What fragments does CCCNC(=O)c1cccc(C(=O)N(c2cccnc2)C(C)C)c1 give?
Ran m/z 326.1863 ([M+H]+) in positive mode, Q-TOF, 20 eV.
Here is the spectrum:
189.103 19 C11H13N2O+
225.062 2
267.113 100 C16H15N2O2+
268.110 2 C15H14N3O2+
284.140 9 C16H18N3O2+
326.187 90 C19H24N3O2+
CCS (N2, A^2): 181.8
